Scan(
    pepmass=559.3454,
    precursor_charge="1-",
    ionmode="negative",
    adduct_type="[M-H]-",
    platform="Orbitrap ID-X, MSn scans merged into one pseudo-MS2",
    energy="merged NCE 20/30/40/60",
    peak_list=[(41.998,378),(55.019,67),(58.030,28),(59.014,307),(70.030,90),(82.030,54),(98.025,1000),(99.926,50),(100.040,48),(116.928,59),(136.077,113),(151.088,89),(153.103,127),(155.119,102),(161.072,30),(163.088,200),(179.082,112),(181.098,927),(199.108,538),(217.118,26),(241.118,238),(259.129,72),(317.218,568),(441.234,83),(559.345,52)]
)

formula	C25H48N6O8
np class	Fatty acids / Fatty amides / N-acyl amines
name	deferoxamine
smiles	CC(=O)N(O)CCCCCNC(=O)CCC(=O)N(O)CCCCCNC(=O)CCC(=O)N(O)CCCCCN
reported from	Streptomyces coelicolor, Streptomyces albidoflavus, Streptomyces pilosus, among others
